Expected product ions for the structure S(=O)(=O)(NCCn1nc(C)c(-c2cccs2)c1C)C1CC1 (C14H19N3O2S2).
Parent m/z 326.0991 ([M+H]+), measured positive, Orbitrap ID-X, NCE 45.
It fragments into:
326.0998 18 C14H20N3O2S2+
219.0826 7
205.0795 6 C11H13N2S+
191.0636 37 C10H11N2S+
179.0637 100 C9H11N2S+
178.0554 13 C9H10N2S+
166.0318 7
159.0914 26
148.0423 67 C5H10NO2S+
84.0803 9
44.0492 8 C2H6N+
41.0383 16 C3H5+
